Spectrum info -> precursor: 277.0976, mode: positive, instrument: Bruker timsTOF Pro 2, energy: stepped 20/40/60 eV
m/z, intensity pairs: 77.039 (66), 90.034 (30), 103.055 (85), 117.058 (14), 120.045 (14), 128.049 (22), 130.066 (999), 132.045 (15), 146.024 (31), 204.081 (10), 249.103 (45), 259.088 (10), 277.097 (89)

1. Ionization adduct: [M+H-CH3OH]+
2. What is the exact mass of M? 308.1161
3. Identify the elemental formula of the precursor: C17H13N2O2+
4. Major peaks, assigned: 249.103 C16H13N2O+; 146.024 C8H4NO2+; 130.066 C9H8N+; 77.039 C6H5+
5. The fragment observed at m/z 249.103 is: C16H13N2O+
6. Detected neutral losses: CO (carbon monoxide) to 249.103
7. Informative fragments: 130.066 = indolylmethyl (quinolinium), 77.039 = phenyl
8. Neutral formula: C18H16N2O3
9. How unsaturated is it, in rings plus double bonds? 12
10. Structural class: Benzenoids > Benzene and substituted derivatives
11. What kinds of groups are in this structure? ester, amide, methoxy, benzene ring, indole
12. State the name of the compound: methyl 2-[2-(1H-indol-3-yl)acetamido]benzoate
13. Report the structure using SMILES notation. COC(=O)c1ccccc1NC(=O)Cc1c[nH]c2ccccc12
